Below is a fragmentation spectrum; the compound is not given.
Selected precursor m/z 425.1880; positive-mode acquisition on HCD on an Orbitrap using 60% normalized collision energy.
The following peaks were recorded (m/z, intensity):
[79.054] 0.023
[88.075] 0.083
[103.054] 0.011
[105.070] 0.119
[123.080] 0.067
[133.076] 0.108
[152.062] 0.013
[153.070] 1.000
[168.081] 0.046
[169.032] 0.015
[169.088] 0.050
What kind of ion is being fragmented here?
[M+H]+
Q: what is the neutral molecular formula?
C24H28N2O3S
Any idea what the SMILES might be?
Cc1ccc(S(=O)(=O)NCC(c2cccc3ccccc23)N2CCOCC2)cc1C
